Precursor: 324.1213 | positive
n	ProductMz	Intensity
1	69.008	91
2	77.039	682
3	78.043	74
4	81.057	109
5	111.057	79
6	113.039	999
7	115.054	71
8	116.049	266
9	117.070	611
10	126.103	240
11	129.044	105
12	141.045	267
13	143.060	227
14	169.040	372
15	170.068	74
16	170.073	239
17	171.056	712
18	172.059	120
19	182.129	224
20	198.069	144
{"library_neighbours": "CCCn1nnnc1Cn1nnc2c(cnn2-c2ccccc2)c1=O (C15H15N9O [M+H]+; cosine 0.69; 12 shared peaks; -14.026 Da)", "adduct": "[M+H]+", "candidate_formulas": "C11H22Cl2F3N3 (-0.8 ppm), C15H13N7O2 (+2.9 ppm), C12H23ClN3O3P (-7.8 ppm), C23H14FN (+9.3 ppm); 56 CHNOPSFCl formulas within 10 ppm", "formula": "C15H13N7O2", "precursor_ion": "C15H14N7O2+", "diagnostic_ions": "77.039 = phenyl", "groups": "benzene ring; pyrazole", "smiles": "CCc1noc(Cn2nnc3c(cnn3-c3ccccc3)c2=O)n1", "instrument": "Bruker timsTOF Pro 2", "collision_energy": "40 eV", "ccs": "175.6"}
